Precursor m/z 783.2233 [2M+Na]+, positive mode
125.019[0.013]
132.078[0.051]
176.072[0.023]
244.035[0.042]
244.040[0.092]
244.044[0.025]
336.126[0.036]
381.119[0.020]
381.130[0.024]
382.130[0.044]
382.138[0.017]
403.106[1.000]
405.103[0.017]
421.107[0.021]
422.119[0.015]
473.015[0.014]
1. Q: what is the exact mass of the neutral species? 380.1172
2. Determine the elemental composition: C21H17FN2O4
3. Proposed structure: O=C(O)C1Cc2ccccc2CN1C(=O)Cc1coc(-c2ccc(F)cc2)n1
4. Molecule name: 2-{2-[2-(4-fluorophenyl)-1,3-oxazol-4-yl]acetyl}-1,2,3,4-tetrahydroisoquinoline-3-carboxylic acid
5. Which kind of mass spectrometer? Bruker timsTOF Pro 2
6. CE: 40 eV
7. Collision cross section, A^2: 261.4
